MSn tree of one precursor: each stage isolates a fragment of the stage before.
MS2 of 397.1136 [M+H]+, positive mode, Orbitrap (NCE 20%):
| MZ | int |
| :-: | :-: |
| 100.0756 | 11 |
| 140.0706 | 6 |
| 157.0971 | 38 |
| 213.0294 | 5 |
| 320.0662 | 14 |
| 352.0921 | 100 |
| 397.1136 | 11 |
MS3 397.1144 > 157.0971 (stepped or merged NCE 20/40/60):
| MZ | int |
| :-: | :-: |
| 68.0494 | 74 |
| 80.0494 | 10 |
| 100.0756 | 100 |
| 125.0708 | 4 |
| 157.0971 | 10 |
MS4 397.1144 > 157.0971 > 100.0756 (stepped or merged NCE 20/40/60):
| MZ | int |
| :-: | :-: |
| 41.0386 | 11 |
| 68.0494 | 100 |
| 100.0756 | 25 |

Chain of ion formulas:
C17H19F2N4O3S+ -(C10H6F2N2OS)-> C7H13N2O2+ -(C2H3NO)-> C5H10NO+
{"formula": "C17H18F2N4O3S", "smiles": "COC1CC(C(N)=O)N(CC(=O)Nc2nc(-c3ccc(F)c(F)c3)cs2)C1"}
